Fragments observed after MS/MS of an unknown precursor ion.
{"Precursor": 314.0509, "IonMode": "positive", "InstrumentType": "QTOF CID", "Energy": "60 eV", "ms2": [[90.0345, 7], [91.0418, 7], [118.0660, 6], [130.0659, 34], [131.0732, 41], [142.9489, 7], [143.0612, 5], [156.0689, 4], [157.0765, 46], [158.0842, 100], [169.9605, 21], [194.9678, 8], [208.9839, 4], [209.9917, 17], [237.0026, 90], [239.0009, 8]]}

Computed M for [M+H]+: 314.0509 - 1.0073 = 313.0436
Elemental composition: C12H16BrN3O2, +3.3 ppm, RDBE 6.
Formulas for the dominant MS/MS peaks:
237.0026 C10H10BrN2+, loss of C2H7NO2
209.9917 C9H9BrN+, loss of C3H8N2O2
194.9678 C8H6BrN+, loss of C4H11N2O2
169.9605 C6H5BrN+, loss of C6H12N2O2
158.0842 C10H10N2+, loss of C2H7BrNO2
157.0765 C10H9N2+, loss of C2H8BrNO2
90.0345 C6H4N+, loss of C6H13BrN2O2
Fragment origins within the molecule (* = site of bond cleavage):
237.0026 *C1CC(*)N(c2cc(C)c(Br)cn2)C1
169.9605 *c1cc(C)c(Br)cn1
90.0345 *c1cc(C)c(*)cn1
Spectrum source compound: COC1CC(C(N)=O)N(c2cc(C)c(Br)cn2)C1, C12H16BrN3O2.
